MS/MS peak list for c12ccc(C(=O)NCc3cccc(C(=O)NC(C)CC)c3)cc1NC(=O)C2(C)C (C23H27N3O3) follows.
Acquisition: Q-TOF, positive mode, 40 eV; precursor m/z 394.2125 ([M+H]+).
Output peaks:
pico m/z 321.124, int. 999
pico m/z 188.071, int. 695
pico m/z 119.050, int. 262
pico m/z 134.061, int. 131
pico m/z 293.131, int. 109
pico m/z 91.055, int. 108
pico m/z 339.135, int. 66
pico m/z 265.131, int. 61
pico m/z 320.141, int. 38
pico m/z 146.061, int. 33
Ion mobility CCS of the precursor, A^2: 223.0
